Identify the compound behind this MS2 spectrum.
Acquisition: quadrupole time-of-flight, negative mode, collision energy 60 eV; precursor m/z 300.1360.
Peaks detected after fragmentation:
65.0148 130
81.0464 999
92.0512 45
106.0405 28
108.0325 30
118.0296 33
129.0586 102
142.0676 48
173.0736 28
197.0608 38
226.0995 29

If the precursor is [M-H]-, then M = 300.1360 + 1.0073 = 301.1433 Da.
31 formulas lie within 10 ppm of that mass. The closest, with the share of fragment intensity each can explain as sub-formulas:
C16H19N3O3 +2.1 ppm, 100%
C14H16FN7 -6.1 ppm, 100%
C9H16FN9O2 +7.2 ppm, 100%
In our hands C16H19N3O3 and C14H16FN7 covered the product ions equally; we went with C16H19N3O3 (+2.1 ppm, RDBE 9).
So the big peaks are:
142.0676 C10H8N-, loss of C6H10N2O3
129.0586 C9H7N-, loss of C7H11N2O3
118.0296 C7H4NO-, loss of C9H14N2O2
92.0512 C6H6N-, loss of C10H12N2O3
81.0464 C4H5N2-, loss of C12H13NO3
65.0148 C3HN2-, loss of C13H17NO3
Cleavage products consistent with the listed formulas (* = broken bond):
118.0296 *C(=O)Nc1ccc(*)cc1
92.0512 *Nc1ccc(*)cc1
81.0464 *c1cc(C)n[nH]1
65.0148 *c1cc(*)[nH]n1
All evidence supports C16H19N3O3 with the connectivity O=C(CCc1ccc(NC(=O)c2cc(C)n[nH]2)cc1)OCC.
